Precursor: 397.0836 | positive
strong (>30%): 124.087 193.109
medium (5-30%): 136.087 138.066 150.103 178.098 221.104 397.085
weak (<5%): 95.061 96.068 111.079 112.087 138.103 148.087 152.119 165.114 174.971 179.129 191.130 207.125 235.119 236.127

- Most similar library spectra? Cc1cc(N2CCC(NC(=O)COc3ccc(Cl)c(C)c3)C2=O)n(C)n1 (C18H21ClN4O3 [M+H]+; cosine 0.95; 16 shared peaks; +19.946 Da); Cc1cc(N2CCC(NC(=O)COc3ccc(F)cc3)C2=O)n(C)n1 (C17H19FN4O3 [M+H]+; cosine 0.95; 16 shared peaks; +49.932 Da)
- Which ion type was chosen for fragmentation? [M+H]+
- Candidate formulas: C17H18Cl2N4O3 (+1.8 ppm), C21H9FN6O2 (-2.0 ppm), C28H12O3 (-5.9 ppm); 221 CHNOPSFCl formulas within 10 ppm
- State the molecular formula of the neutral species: C17H18Cl2N4O3
- how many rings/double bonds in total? 10
- Functional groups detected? amide, lactam, benzene ring, pyrazole, aryl chloride
- Enter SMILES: O(CC(=O)NC1CCN(c2cc(C)nn2C)C1=O)c1ccc(Cl)c(Cl)c1
- Which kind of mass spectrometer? Bruker timsTOF Pro 2
- CE: 40 eV
- Collision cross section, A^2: 195.9
